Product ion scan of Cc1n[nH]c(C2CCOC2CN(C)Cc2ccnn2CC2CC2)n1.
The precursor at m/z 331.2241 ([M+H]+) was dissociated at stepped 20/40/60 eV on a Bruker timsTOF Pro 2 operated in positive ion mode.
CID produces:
(80.0505,40) (C5H6N+)
(81.0456,213) (C4H5N2+)
(93.0587,36) (C6H7N+)
(94.0657,37) (C6H8N+)
(107.0615,200) (C6H7N2+)
(108.0816,49) (C7H10N+)
(119.0616,32) (C7H7N2+)
(120.0689,28) (C7H8N2+)
(124.0878,79) (C6H10N3+)
(135.0927,560) (C8H11N2+)
(164.0828,41) (C8H10N3O+)
(166.0987,622) (C8H12N3O+)
(195.1252,104) (C9H15N4O+)
(300.1828,132) (C16H22N5O+)
(331.2242,1000) (C17H27N6O+)
Collision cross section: 175.1
